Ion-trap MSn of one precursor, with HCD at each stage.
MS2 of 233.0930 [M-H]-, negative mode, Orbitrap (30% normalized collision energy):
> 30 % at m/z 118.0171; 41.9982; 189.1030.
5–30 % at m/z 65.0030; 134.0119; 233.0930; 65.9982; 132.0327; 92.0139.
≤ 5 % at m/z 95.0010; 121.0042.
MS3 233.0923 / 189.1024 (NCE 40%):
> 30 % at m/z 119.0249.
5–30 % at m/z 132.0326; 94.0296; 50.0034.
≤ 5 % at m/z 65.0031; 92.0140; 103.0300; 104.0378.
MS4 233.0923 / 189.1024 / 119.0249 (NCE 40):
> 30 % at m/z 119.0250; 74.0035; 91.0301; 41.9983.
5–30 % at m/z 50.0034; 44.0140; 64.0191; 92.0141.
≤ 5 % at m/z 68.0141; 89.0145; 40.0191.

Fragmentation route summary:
C12H13N2O3-, minus CO2 gives C11H13N2O-, minus C5H10 gives C6H3N2O-
formula	C12H14N2O3
smiles	CC(C)(C)Cc1noc2ncc(C(=O)O)cc12
